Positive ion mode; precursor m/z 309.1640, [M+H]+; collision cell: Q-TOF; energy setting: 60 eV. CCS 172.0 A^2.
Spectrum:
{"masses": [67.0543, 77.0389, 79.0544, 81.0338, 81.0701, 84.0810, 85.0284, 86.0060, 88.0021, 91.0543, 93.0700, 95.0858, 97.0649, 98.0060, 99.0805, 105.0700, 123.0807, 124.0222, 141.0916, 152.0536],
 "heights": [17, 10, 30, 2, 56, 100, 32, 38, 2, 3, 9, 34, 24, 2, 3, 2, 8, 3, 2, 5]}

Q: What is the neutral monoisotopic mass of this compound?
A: 308.1558
Q: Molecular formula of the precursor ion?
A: C16H25N2O2S+
Q: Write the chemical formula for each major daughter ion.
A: 97.0649 C6H9O+, 95.0858 C7H11+, 86.0060 C3H4NS+, 85.0284 C4H5O2+, 84.0810 C5H10N+, 81.0701 C6H9+, 79.0544 C6H7+, 67.0543 C5H7+
Q: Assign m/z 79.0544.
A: C6H7+
Q: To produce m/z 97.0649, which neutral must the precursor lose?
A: C10H16N2OS
Q: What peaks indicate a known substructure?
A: 84.0810 = tetrahydropyridinium (piperidine type)
Q: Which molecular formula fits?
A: C16H24N2O2S
Q: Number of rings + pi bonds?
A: 6
Q: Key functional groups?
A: amide; piperidine; thiazole
Q: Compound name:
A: 3-(oxan-2-yl)-1-[2-(1,3-thiazol-2-yl)piperidin-1-yl]propan-1-one
Q: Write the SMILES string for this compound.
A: O=C(CCC1CCCCO1)N1CCCCC1c1nccs1
